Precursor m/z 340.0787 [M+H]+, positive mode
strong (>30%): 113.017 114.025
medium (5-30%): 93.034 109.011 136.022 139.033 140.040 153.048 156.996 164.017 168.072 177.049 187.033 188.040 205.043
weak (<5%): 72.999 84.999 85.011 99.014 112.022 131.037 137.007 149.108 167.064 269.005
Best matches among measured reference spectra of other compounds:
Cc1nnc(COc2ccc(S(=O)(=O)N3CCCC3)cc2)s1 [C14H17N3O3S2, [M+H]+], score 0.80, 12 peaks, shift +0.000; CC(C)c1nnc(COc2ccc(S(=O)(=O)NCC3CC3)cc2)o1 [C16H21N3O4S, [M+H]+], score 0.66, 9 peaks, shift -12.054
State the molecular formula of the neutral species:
C14H17N3O3S2
Q: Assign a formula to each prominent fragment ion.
164.017 C8H6NOS+; 156.996 C6H5O3S+; 114.025 C4H6N2S+; 113.017 C4H5N2S+; 93.034 C6H5O+
Structure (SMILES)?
n1nc(COc2ccc(S(=O)(=O)NCC3CC3)cc2)sc1C
Instrument:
Bruker timsTOF Pro 2
Collision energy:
40 eV
CCS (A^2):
190.2
